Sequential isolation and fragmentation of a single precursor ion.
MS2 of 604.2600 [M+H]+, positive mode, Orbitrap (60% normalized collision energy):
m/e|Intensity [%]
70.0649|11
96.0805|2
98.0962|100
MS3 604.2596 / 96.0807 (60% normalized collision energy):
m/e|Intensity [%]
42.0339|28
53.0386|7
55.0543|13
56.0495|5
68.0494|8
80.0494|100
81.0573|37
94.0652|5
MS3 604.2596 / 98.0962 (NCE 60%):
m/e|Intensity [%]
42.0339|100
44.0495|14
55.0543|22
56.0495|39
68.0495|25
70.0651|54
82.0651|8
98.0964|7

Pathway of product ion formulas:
C32H36ClFN7O2+, minus C26H26ClFN6O2 gives C6H10N+
C32H36ClFN7O2+, minus C26H24ClFN6O2 gives C6H12N+
Formula: C32H35ClFN7O2
Smiles: C=C(F)C(=O)N1CCN(c2nc(OCC3CCCN3C)nc3c2CCN(c2cccc4cccc(Cl)c24)C3)CC1CC#N
